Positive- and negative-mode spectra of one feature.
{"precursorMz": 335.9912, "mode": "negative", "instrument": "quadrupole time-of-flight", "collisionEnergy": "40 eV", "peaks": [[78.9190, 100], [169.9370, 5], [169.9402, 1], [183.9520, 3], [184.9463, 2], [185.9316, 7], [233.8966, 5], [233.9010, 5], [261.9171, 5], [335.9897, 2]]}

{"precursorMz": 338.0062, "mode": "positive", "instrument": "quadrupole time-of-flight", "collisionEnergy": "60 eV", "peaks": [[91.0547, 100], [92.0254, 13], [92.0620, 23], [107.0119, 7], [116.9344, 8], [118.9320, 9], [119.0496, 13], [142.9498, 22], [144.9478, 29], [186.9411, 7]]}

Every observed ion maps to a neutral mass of 336.9985 from 335.9912 as [M-H]-; 336.9989 from 338.0062 as [M+H]+.
Q: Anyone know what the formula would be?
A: C11H16BrNO4S
Q: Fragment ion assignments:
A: from the [M+H]+ precursor, 142.9498 C5H4Br+; 119.0496 C8H7O+; 92.0620 C7H8+; 91.0547 C7H7+
Q: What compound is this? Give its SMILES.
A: CCOc1cc(S(=O)(=O)NCCCO)ccc1Br
Q: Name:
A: 4-bromo-3-ethoxy-N-(3-hydroxypropyl)benzene-1-sulfonamide
